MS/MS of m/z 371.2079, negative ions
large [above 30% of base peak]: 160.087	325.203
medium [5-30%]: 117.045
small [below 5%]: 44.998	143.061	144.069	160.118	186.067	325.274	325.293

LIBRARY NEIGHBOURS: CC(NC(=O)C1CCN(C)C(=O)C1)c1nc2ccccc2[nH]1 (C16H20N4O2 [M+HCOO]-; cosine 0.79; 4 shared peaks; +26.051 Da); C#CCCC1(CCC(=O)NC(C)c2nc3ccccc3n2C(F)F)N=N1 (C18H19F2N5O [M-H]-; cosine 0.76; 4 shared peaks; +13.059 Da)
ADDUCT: [M+HCOO]-
NEUTRAL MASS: 326.2107
FORMULA: C19H26N4O
FRAGMENTS: 325.203 C19H25N4O-, 160.087 C9H10N3-, 117.045 C7H5N2-
NEUTRAL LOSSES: CH2O2 (formic acid from the adduct) to 325.203
SMILES: CC(NC(=O)NC1CCC2CCCC2C1)c1nc2ccccc2[nH]1
INSTRUMENT: Orbitrap ID-X
COLLISION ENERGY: merged NCE 15/20/60
